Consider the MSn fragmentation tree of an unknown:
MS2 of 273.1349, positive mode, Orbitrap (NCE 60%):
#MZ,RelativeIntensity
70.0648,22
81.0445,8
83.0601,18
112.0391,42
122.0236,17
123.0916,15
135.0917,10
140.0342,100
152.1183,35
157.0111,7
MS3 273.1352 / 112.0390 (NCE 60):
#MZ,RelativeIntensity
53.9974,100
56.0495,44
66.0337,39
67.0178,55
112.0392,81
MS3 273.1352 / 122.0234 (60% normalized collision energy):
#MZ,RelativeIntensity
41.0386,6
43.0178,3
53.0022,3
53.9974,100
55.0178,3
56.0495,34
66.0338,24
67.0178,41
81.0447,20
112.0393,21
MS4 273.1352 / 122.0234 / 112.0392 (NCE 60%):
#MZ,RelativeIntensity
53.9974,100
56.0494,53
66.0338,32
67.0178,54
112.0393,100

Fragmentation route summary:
C14H17N4O2+, minus C8H13N3 gives C6H4NO2+
adduct	[M+H]+
formula	C14H16N4O2
smiles	[nH]1cccc(C(=O)N2CCCC(c3ccn[nH]3)C2)c1=O
